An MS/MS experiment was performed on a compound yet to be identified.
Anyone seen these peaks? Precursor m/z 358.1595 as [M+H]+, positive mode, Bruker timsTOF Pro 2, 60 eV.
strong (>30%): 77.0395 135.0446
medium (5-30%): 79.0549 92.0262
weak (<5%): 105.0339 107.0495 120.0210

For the [M+H]+ case the neutral comes to 358.1595 - 1.0073 = 357.1522 Da.
Mass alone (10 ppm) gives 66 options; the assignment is C19H23N3O2S, error +3.2 ppm, RDBE 10.
Which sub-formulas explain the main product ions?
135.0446 C8H7O2+, loss of C11H17N3S; methylenedioxybenzyl or methoxybenzoyl
105.0339 C7H5O+, loss of C12H19N3OS; benzoyl
79.0549 C6H7+, loss of C13H17N3O2S
77.0395 C6H5+, loss of C13H19N3O2S; phenyl
Structural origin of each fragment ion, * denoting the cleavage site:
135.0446 *C(=O)c1ccccc1OC
105.0339 *c1ccccc1OC
79.0549 *c1ccccc1*
77.0395 *c1ccccc1*
The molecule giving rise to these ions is COc1ccccc1C(=O)N(Cc1nccs1)C1CC12CCNCC2 (C19H23N3O2S).
